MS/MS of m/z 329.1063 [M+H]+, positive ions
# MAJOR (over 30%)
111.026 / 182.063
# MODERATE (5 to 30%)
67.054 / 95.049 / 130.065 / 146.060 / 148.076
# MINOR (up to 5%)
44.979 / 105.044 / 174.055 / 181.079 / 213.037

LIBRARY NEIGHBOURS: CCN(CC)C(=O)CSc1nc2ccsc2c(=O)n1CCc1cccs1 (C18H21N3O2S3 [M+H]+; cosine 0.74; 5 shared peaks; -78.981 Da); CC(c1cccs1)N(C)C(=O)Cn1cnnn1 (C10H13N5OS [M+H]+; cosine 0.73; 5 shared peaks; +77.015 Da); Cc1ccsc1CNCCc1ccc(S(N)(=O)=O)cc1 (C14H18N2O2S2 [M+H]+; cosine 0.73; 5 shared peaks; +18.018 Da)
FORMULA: C16H16N4O2S
PRECURSOR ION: C16H17N4O2S+
FRAGMENTS: 182.063 C9H12NOS+; 111.026 C6H7S+
GROUPS: amide; benzene ring; thiophene
SMILES: O=C(CCn1nnc2ccccc2c1=O)NCCc1cccs1
INSTRUMENT: Orbitrap ID-X
COLLISION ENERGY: NCE 20/60 merged
